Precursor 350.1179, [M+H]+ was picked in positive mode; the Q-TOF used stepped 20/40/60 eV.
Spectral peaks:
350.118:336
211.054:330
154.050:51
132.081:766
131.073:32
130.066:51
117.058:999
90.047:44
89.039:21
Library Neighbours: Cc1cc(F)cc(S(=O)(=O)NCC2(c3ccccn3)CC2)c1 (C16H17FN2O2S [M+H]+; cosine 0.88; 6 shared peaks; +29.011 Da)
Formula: C16H19N3O4S
Precursor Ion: C16H20N3O4S+
Smiles: COC(=O)c1cc(S(=O)(=O)NCC2(c3ccccn3)CC2)cn1C
